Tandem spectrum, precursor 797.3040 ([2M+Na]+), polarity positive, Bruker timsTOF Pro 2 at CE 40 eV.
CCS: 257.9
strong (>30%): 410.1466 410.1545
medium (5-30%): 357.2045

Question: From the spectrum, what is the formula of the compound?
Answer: C18H24F3N3OS
